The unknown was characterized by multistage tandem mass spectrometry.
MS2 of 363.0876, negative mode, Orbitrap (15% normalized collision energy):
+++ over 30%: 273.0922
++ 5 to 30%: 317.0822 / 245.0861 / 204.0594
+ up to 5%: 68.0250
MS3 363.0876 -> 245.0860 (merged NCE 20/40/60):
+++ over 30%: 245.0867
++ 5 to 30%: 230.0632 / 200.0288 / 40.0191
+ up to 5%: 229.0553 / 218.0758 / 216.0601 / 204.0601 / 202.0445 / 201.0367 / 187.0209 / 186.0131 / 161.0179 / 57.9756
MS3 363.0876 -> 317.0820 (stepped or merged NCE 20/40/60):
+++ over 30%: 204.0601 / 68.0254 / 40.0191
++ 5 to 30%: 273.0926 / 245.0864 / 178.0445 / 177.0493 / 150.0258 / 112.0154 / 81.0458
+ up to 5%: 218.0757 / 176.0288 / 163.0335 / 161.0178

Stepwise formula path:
C14H15N6O4S- -(CH2O2)-> C13H13N6O2S-
1. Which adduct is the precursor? [M+HCOO]-
2. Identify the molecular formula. C13H14N6O2S
3. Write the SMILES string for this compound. CCc1cc2c(NCCn3cc(C(=O)O)nn3)ncnc2s1
